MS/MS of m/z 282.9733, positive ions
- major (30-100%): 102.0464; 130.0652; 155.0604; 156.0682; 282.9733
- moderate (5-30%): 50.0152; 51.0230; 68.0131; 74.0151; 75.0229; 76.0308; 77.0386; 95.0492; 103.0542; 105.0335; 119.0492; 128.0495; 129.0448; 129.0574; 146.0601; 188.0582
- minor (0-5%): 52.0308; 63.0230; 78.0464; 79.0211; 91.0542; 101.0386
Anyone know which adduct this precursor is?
[M+H]+
MONOISOTOPIC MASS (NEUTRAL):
281.9654
Predicted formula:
C10H7IN2
Annotated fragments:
156.0682 C10H8N2+, 155.0604 C10H7N2+, 77.0386 C6H5+, 76.0308 C6H4+, 75.0229 C6H3+
Neutral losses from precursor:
I (an iodine radical) to 156.0682, HI (hydrogen iodide) to 155.0604
Index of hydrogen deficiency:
8
To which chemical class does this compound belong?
Pyrimidines and pyrimidine derivatives
Canonical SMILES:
Ic1cc(-c2ccccc2)ncn1
Proposed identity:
4-iodo-6-phenylpyrimidine
Instrument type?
Orbitrap ID-X, MSn scans merged into one pseudo-MS2
Collision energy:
merged NCE 20/40/45/60
